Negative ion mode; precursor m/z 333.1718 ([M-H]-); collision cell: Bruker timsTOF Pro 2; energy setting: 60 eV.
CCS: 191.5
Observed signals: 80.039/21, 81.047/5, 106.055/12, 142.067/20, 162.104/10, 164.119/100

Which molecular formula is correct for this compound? C20H22N4O. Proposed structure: C1CC(Cc2ncc[nH]2)CCN1C(=O)c1ccc(-c2ccccc2)[nH]1.
